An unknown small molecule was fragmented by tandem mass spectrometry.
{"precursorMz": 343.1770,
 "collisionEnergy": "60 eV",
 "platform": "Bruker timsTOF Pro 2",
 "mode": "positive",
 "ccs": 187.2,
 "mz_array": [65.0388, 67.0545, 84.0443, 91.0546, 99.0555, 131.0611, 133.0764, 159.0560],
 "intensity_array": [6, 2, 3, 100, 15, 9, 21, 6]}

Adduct [M+H]+ -> M = 343.1770 - 1.0073 = 342.1697 Da
Mass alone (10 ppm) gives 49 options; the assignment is C18H22N4O3, error +1.6 ppm, RDBE 10.
What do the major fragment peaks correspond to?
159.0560 C9H7N2O+, loss of C9H16N2O2
133.0764 C8H9N2+, loss of C10H14N2O3
131.0611 C8H7N2+, loss of C10H16N2O3
99.0555 C4H7N2O+, loss of C14H16N2O2
91.0546 C7H7+, loss of C11H16N4O3
65.0388 C5H5+, loss of C13H18N4O3
Fragment-to-structure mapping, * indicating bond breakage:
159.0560 *c1nc(-c2ccc(C)cc2)no1
99.0555 *NC1CCN(*)C1=O
91.0546 *c1ccc(C)cc1
What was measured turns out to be Cc1ccc(-c2noc(NC3CCN(C4CCOCC4)C3=O)n2)cc1, i.e. C18H22N4O3.
